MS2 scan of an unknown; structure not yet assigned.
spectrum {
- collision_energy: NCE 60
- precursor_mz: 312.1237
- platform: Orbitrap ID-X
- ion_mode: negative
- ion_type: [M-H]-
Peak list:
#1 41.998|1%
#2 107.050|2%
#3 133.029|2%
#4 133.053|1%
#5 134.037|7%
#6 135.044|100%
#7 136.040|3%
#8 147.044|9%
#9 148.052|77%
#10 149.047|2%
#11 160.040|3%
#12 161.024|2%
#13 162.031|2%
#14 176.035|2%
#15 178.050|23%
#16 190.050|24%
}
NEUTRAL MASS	313.1314
FRAGMENTS	190.050 C10H8NO3-, 178.050 C9H8NO3-, 148.052 C9H8O2-, 147.044 C9H7O2-, 135.044 C8H7O2-
FORMULA	C18H19NO4
CLASS	Benzenoids > Phenols
GROUPS	amide; phenol; methoxy; benzene ring
NAME	N-Caffeoyl O-methyltyramine
SMILES	COc1ccc(CCNC(=O)C=Cc2ccc(O)c(O)c2)cc1
